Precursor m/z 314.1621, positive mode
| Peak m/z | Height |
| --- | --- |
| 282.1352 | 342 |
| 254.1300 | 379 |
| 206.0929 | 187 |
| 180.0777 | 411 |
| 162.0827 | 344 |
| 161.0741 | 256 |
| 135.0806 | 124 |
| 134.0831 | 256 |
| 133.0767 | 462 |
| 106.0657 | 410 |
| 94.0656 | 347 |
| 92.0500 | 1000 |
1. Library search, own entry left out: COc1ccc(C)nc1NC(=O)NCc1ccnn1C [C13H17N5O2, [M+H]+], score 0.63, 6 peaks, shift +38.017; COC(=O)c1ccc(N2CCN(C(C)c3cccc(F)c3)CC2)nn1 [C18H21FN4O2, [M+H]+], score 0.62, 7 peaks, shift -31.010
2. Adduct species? [M+H]+
3. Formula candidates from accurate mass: C15H24ClN3O2 (-2.8 ppm), C16H19N5O2 (+3.0 ppm), C10H21F2N5O4 (-4.3 ppm), C13H25F2NO3S (+8.0 ppm); 27 CHNOPSFCl formulas within 10 ppm
4. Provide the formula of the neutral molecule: C16H19N5O2
5. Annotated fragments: 282.1352 C15H16N5O+, 206.0929 C10H12N3O2+, 180.0777 C8H10N3O2+, 134.0831 C8H10N2+, 133.0767 C8H9N2+, 106.0657 C7H8N+, 94.0656 C6H8N+, 92.0500 C6H6N+
6. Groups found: ester; methoxy; tertiary amine; pyridine; piperazine
7. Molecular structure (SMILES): C(=O)(OC)c1ccc(N2CCN(Cc3cccnc3)CC2)nn1
8. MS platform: Bruker timsTOF Pro 2
9. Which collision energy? 40 eV
10. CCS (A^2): 166.0
